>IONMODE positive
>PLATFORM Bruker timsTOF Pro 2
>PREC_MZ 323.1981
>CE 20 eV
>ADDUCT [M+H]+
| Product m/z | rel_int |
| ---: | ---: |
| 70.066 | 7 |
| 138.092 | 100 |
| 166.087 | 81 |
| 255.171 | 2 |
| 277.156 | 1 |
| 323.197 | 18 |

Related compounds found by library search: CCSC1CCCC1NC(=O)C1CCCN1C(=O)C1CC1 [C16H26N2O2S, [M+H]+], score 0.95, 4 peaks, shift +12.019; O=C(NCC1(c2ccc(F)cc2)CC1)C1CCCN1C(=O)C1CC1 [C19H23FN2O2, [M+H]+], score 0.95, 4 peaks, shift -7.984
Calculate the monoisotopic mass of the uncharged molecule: 322.1893
Elemental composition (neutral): C17H26N2O4
Report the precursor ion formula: C17H27N2O4+
Which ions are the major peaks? 166.087 C9H12NO2+; 138.092 C8H12NO+; 70.066 C4H8N+
Annotated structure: CCOC(=O)C1CCC(NC(=O)C2CCCN2C(=O)C2CC2)C1
